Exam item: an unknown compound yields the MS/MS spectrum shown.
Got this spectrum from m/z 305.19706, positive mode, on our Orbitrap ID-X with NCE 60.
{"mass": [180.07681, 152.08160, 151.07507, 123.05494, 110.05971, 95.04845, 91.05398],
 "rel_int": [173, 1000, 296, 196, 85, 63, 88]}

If [M+H]+ is correct, the neutral compound is 305.19706 - 1.0073 = 304.1898 Da.
Searched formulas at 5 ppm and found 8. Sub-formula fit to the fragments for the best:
C16H24N4O2 -0.5 ppm, 100%
C11H25ClN8 +2.3 ppm, 63%
C9H21FN10O +4.6 ppm, 75%
No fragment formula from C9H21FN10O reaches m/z 180.07681, yet C16H24N4O2 explains it as C8H10N3O2+.
C16H24N4O2 (-0.5 ppm, RDBE 7) gives the best fit to the product ions.
Reading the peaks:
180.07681 C8H10N3O2+, loss of C8H15N
152.08160 C7H10N3O+, loss of C9H15NO
123.05494 C6H7N2O+, loss of C10H18N2O
110.05971 C6H8NO+, loss of C10H17N3O
95.04845 C6H7O+, loss of C10H18N4O
91.05398 C7H7+, loss of C9H18N4O2
The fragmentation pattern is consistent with CCc1cc(=O)n(CC(=O)NCCC2=CCCCC2)c(N)n1, formula C16H24N4O2.
